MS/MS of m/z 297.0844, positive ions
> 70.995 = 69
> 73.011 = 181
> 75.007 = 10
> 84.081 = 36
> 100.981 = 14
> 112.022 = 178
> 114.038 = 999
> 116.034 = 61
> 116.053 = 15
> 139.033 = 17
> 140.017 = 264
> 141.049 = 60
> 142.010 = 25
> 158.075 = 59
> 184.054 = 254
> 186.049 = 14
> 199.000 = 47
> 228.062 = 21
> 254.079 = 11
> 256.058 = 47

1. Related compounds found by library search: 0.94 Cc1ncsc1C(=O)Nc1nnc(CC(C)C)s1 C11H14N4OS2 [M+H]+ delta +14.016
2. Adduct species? [M+H]+
3. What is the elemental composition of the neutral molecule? C12H16N4OS2
4. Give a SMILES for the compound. Cc1nc(C)c(C(=O)Nc2nnc(CC(C)C)s2)s1
5. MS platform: Bruker timsTOF Pro 2
6. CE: 40 eV
7. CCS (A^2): 171.7
